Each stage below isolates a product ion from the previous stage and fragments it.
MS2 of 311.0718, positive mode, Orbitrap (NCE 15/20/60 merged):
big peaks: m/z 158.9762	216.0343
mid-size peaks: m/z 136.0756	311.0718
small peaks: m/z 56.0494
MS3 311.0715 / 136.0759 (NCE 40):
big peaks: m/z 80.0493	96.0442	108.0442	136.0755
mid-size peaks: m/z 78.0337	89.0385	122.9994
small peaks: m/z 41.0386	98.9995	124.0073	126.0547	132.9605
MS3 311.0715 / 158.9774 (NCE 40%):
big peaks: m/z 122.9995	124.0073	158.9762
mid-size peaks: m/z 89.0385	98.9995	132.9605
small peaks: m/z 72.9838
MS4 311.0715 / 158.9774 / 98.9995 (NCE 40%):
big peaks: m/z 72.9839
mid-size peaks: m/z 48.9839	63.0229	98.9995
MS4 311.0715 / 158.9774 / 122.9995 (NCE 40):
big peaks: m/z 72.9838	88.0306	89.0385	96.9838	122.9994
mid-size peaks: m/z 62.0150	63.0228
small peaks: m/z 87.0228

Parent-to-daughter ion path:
C15H17Cl2N2O+, minus C7H7Cl2N gives C8H10NO+
C15H17Cl2N2O+, minus C8H12N2O gives C7H5Cl2+, minus C2HCl gives C5H4Cl+
C15H17Cl2N2O+, minus C8H12N2O gives C7H5Cl2+, minus ClH gives C7H4Cl+
Precursor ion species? [M+H]+
Suggest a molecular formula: C15H16Cl2N2O
Canonical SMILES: Clc1cccc(CNCCCOc2ccccn2)c1Cl
